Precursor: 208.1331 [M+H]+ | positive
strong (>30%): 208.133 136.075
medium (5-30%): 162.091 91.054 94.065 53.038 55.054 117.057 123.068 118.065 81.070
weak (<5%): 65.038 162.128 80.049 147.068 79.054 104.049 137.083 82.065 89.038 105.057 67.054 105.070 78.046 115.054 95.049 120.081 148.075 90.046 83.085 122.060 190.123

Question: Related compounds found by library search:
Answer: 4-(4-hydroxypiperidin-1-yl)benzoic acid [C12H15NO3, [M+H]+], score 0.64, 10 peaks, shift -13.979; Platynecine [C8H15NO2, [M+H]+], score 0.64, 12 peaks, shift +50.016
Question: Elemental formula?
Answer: C12H17NO2
Question: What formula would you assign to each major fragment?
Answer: 162.091 C10H12NO+, 136.075 C8H10NO+, 94.065 C6H8N+
Question: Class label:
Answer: Organoheterocyclic compounds > Pyridines and derivatives > Hydropyridines
Question: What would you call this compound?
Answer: Ciclopirox
Question: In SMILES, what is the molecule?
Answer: Cc1cc(C2CCCCC2)n(O)c(=O)c1
Question: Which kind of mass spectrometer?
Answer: Orbitrap ID-X, MSn scans merged into one pseudo-MS2
Question: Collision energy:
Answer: stepped or merged NCE 20/40/45/60
